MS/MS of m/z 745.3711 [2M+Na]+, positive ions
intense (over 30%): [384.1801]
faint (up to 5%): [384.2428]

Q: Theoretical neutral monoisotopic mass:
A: 361.1903
Q: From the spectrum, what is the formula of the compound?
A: C21H23N5O
Q: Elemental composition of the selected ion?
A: C42H46N10NaO2+
Q: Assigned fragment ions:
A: 384.1801 C21H23N5NaO+
Q: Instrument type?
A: Bruker timsTOF Pro 2
Q: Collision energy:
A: 20 eV
Q: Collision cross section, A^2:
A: 283.1
